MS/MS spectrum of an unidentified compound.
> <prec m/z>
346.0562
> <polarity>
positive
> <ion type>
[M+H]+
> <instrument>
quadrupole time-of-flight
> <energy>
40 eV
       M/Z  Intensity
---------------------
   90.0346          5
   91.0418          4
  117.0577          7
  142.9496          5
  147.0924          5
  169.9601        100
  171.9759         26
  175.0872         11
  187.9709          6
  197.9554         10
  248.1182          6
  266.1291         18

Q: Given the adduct [M+H]+, what is the neutral mass? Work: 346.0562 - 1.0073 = 345.0489 Da.
Elemental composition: C16H16BrN3O, +3.6 ppm, RDBE 10.
Diagnostic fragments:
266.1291 C16H16N3O+, loss of hydrogen bromide (BrH)
248.1182 C16H14N3+, loss of BrH3O
197.9554 C7H5BrNO+, loss of C9H12N2
175.0872 C10H11N2O+, loss of C6H6BrN
171.9759 C6H7BrN+, loss of C10H10N2O
169.9601 C6H5BrN+, loss of C10H12N2O
147.0924 C9H11N2+, loss of C7H6BrNO
117.0577 C8H7N+, loss of C8H10BrN2O
90.0346 C6H4N+, loss of C10H13BrN2O
Possible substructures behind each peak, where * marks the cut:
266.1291 *c1ccc(C)nc1C(=O)Nc1nccc(C)c1C1CC1
197.9554 *C(=O)c1nc(C)ccc1Br
175.0872 *C(=O)Nc1nccc(C)c1C1CC1
171.9759 *c1nc(C)ccc1Br
Pretty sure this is Cc1ccc(Br)c(C(=O)Nc2nccc(C)c2C2CC2)n1 - formula checks out as C16H16BrN3O.
